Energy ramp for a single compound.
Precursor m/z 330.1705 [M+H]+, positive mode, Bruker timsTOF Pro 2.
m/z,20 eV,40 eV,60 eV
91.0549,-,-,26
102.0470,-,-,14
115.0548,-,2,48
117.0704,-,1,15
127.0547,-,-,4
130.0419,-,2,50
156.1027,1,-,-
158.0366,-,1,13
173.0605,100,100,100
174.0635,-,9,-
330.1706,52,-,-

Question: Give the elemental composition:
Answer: C19H23NO4
Question: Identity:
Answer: methyl 2-[1-(5-ethyl-1-benzofuran-3-carbonyl)piperidin-4-yl]acetate
Question: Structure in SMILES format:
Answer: c1c(CC)ccc2occ(C(=O)N3CCC(CC(=O)OC)CC3)c12
